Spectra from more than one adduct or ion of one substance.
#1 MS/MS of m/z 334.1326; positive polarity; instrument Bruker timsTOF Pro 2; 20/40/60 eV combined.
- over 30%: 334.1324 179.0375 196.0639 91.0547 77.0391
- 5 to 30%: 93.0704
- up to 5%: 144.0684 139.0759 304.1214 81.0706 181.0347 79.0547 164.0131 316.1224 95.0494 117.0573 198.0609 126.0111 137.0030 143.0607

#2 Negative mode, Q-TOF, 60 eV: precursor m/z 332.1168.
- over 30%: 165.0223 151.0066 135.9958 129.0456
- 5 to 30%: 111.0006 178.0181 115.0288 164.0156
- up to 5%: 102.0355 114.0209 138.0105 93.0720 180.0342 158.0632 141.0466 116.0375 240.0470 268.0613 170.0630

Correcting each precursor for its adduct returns 333.1253 from 334.1326 as [M+H]+, 333.1241 from 332.1168 as [M-H]-.
formula: C17H20ClN3O2
fragments: from the [M+H]+ precursor, 196.0639 C9H11ClN3+; 179.0375 C9H8ClN2+; 93.0704 C7H9+; 91.0547 C7H7+; 77.0391 C6H5+
smiles: Cn1c(CNC(=O)C2CC23CCOCC3)nc2cc(Cl)ccc21
